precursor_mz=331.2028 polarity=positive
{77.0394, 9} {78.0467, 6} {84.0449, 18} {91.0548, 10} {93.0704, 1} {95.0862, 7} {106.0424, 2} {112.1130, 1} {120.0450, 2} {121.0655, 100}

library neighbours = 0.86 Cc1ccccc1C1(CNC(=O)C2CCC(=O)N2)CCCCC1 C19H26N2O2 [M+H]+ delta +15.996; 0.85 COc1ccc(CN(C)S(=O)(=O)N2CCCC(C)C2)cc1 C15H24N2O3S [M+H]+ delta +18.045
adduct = [M+H]+
neutral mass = 330.1943
formula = C19H26N2O3
precursor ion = C19H27N2O3+
diagnostic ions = 77.0394 = phenyl
smiles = COc1ccc(C2(CNC(=O)C3CCC(=O)N3)CCCCC2)cc1
name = (2R)-N-{[1-(4-methoxyphenyl)cyclohexyl]methyl}-5-oxopyrrolidine-2-carboxamide
instrument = Bruker timsTOF Pro 2
collision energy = 60 eV
ccs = 172.2
